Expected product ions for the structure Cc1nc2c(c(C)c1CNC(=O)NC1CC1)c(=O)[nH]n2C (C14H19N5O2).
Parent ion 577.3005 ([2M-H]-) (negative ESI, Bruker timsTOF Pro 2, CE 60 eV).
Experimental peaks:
{"peaks": [[188.082,100,"C10H10N3O-"],[288.146,42,"C14H18N5O2-"],[99.056,25,"C4H7N2O-"],[245.141,19],[205.110,16,"C10H13N4O-"],[176.083,6,"C9H10N3O-"],[161.061,3]]}
